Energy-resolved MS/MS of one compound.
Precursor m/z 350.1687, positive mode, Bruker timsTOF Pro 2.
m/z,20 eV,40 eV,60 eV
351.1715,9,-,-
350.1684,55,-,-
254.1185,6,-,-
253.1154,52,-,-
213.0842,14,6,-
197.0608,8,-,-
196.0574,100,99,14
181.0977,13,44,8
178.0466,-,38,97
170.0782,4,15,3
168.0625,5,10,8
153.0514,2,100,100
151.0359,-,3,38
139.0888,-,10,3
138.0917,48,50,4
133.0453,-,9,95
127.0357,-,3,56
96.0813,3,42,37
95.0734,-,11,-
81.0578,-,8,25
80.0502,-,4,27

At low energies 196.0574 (C10H8F2NO+) dominates the spectrum; 153.0514 (C9H7F2+) does so at high energies.
State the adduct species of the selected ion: [M+H]+. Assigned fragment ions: 253.1154 C13H15F2N2O+; 213.0842 C10H11F2N2O+; 196.0574 C10H8F2NO+; 181.0977 C9H13N2O2+; 178.0466 C10H6F2N+; 170.0782 C9H10F2N+; 153.0514 C9H7F2+; 151.0359 C9H5F2+. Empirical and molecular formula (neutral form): C18H21F2N3O2. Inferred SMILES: CCC(NC(=O)N1CCc2c(F)ccc(F)c2C1)c1c(C)noc1C.
